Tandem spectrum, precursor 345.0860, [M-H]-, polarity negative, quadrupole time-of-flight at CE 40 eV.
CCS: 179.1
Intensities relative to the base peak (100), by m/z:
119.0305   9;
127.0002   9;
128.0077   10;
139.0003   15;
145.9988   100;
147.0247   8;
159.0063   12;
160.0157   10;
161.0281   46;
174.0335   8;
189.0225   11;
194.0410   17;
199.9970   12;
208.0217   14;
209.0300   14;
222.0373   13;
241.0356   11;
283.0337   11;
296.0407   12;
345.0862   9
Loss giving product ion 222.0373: C7H6FN. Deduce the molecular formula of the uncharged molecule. C18H13F3N2O2. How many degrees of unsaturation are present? 12. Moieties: amide; phenol; nitrile; benzene ring; aryl fluoride. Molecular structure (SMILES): N#Cc1ccc(CN(C(=O)c2cc(F)c(F)c(O)c2F)C2CC2)cc1.
